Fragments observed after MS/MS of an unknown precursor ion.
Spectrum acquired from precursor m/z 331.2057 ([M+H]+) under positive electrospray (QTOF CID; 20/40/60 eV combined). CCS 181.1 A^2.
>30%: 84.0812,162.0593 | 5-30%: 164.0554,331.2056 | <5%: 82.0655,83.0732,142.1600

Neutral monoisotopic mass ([M+H]+): 331.2057 - 1.0073 = 330.1984 Da
Of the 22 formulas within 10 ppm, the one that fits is C16H30N2O3S (+2.1 ppm, RDBE 3).
Product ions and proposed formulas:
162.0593 C6H12NO2S+, loss of C10H19NO
84.0812 C5H10N+, loss of C11H21NO3S; tetrahydropyridinium (piperidine type)
Fragment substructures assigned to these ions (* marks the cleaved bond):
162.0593 *C1CCCCN1S(C)(=O)=O
84.0812 *C1CCCCN1*
On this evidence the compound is N-(cyclooctylmethyl)-1-methanesulfonylpiperidine-2-carboxamide (C16H30N2O3S), SMILES CS(=O)(=O)N1CCCCC1C(=O)NCC1CCCCCCC1.
